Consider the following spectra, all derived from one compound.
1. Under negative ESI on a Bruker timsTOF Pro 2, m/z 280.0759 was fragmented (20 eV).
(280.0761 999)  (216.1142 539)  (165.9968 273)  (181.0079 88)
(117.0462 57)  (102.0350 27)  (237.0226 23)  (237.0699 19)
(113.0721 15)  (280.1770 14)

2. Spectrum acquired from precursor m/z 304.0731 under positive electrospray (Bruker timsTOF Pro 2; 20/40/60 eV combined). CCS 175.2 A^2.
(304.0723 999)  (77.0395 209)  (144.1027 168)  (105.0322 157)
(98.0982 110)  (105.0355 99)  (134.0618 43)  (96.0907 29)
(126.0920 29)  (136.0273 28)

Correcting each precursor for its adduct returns 281.0832 from 280.0759 as [M-H]-, 281.0839 from 304.0731 as [M+Na]+.
Formula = C12H15N3O3S
Fragments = from the [M-H]- precursor, 181.0079 C7H5N2O2S-; 165.9968 C7H4NO2S-
Smiles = CC(C)C(NS(=O)(=O)c1cccc(C#N)c1)C(N)=O
